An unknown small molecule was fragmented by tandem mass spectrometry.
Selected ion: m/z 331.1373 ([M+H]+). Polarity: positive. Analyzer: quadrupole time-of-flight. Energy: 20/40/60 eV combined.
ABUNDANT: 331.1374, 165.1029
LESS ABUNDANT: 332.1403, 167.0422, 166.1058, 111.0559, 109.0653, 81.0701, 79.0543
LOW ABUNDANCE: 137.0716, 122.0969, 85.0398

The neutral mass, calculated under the [M+H]+ assumption, is 331.1373 - 1.0073 = 330.1300 Da.
Of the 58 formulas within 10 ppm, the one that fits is C17H16F2N4O (+2.4 ppm, RDBE 11).
Subformula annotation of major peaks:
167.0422 C8H5F2N2+, loss of C9H12N2O
165.1029 C9H13N2O+, loss of C8H4F2N2
111.0559 C5H7N2O+, loss of C12H10F2N2
81.0701 C6H9+, loss of C11H8F2N4O
79.0543 C6H7+, loss of C11H10F2N4O
Our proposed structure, Cc1nnc(C23CCCC2CN(c2c(F)cc(C#N)cc2F)C3)o1, matches the formula C17H16F2N4O.
